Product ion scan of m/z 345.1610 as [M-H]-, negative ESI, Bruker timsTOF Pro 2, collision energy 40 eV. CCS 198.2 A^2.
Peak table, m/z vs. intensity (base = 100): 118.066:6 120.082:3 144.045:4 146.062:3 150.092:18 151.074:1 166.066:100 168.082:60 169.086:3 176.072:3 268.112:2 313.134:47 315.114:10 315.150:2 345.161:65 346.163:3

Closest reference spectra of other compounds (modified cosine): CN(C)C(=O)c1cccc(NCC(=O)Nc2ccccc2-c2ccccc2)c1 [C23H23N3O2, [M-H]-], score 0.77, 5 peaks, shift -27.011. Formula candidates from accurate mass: C22H22N2O2 (+0.4 ppm), C9H21F3N8O3 (-1.7 ppm), C11H25ClF2N6O2 (-3.7 ppm), C15H27FN4S2 (+6.2 ppm), C19H26N2O2S (-9.3 ppm); 54 CHNOPSFCl formulas within 10 ppm. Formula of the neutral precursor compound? C22H22N2O2. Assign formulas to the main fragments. 315.114 C20H15N2O2-, 313.134 C21H17N2O-, 168.082 C12H10N-, 166.066 C12H8N-, 150.092 C9H12NO-, 144.045 C9H6NO-, 118.066 C8H8N-. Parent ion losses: CH4O (methanol) to 313.134. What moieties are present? amide, methoxy, benzene ring, pyridine. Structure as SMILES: COC(C)c1cccc(NC(=O)c2cccc(-c3ccccn3)c2C)c1.
